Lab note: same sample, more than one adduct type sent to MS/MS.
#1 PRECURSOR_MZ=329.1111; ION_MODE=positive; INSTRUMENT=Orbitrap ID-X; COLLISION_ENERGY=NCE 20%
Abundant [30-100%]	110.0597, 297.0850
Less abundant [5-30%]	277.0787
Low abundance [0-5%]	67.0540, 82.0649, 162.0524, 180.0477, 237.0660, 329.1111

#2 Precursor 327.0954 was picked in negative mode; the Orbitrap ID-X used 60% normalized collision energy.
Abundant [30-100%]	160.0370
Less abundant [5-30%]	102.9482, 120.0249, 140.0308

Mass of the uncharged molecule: 328.1038 from 329.1111 as [M+H]+, 328.1027 from 327.0954 as [M-H]-.
formula	C15H15F3N2O3
fragments	from the [M+H]+ precursor, 297.0850 C14H12F3N2O2+, 277.0787 C14H11F2N2O2+, 110.0597 C6H8NO+
smiles	COC(CNC(=O)Nc1ccccc1C(F)(F)F)c1ccco1
